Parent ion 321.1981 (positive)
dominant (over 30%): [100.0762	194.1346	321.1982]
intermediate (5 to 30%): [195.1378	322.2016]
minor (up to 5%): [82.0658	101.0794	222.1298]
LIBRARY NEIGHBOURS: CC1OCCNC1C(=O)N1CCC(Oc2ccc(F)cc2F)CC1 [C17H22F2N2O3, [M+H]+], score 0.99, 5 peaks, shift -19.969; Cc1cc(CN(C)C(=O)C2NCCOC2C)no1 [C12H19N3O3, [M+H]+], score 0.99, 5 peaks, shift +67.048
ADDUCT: [M+H]+
FORMULA: C18H25FN2O2
FRAGMENTS: 194.1346 C12H17FN+, 100.0762 C5H10NO+
SMILES: CC1OCCNC1C(=O)N1CCC(Cc2ccccc2F)CC1
INSTRUMENT: Bruker timsTOF Pro 2
COLLISION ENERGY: 20 eV
CCS: 178.9
